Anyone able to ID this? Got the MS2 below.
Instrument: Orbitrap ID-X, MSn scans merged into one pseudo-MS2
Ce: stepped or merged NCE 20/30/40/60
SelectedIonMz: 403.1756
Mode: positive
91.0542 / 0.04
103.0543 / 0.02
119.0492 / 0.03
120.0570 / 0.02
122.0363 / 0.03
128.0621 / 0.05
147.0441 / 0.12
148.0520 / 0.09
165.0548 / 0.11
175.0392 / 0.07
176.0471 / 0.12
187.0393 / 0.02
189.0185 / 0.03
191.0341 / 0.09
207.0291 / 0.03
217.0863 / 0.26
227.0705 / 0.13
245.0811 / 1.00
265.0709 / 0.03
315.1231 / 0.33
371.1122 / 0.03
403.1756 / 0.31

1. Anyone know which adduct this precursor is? [M+H]+
2. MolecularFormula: C22H26O7
3. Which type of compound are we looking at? Coumarins and derivatives / Furanocoumarins
4. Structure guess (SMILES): CC(C)C(=O)OC1c2cc3ccc(=O)oc3cc2OC1C(C)(C)OC(=O)C(C)C
